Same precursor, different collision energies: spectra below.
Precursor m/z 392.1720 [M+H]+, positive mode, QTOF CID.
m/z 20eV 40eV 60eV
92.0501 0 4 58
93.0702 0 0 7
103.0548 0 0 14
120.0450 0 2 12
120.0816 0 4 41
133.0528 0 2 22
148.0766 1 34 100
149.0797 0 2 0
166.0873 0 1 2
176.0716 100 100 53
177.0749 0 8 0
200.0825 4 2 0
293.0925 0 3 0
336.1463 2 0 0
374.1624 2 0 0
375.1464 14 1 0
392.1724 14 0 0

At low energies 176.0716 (C10H10NO2+) dominates the spectrum; 148.0766 (C9H10NO+) does so at high energies.
{"fragments": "375.1464 C21H19N4O3+; 176.0716 C10H10NO2+; 148.0766 C9H10NO+; 120.0816 C8H10N+; 120.0450 C7H6NO+; 92.0501 C6H6N+", "formula": "C21H21N5O3", "smiles": "c1(C(N)=O)ccc(-n2cc(C)cn2)c(NC(=O)c2cccc(NC(=O)CC)c2)c1"}
